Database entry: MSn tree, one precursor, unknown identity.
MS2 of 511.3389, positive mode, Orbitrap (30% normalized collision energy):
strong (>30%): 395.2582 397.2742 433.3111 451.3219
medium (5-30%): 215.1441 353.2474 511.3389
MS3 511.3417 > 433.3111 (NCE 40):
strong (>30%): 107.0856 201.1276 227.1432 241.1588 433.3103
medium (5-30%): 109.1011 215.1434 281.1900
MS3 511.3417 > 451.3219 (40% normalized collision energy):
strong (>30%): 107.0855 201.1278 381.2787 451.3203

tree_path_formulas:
C30H48NaO5+ -(H7NaO3)-> C30H41O2+
C30H48NaO5+ -(H5NaO2)-> C30H43O3+
{"adduct": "[M+Na]+", "formula": "C30H48O5", "smiles": "CC1CC(C(O)C(C)(C)O)OC2CC3(C)C(=C12)CC(O)C1C2(C)CCC(=O)C(C)(C)C2CCC13C", "name": "alisol F"}
